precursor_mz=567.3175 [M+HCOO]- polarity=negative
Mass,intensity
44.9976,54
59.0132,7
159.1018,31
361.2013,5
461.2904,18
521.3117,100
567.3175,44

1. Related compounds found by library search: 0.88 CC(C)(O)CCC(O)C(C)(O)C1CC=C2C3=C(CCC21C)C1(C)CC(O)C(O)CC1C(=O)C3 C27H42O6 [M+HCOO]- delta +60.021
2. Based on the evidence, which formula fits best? C29H46O8
3. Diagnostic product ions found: 59.0132 = acetate or sugar cross-ring ion
4. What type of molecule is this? Steroids and steroid derivatives
5. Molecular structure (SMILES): CC(=O)OC1CC2C(=O)C=C3C(CCC4(C)C(C(C)(O)C(O)CCC(C)(C)O)CCC34O)C2(C)CC1O
6. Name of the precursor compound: 3-O-Acetyl-20-hydroxyecdysone
7. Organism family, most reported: Asteraceae
8. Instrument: Orbitrap ID-X
9. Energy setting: 20% (normalized)
